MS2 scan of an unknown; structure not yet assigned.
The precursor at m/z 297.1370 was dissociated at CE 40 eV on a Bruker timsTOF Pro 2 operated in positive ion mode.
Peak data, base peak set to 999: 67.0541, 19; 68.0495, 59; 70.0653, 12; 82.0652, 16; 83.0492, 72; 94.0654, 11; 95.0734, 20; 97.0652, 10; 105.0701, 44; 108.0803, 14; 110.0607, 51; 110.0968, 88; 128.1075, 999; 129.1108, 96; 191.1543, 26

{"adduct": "[M+H]+", "formula": "C15H21ClN2O2", "smiles": "N(C(=O)CCN1CCC(CO)CC1)c1ccc(Cl)cc1"}
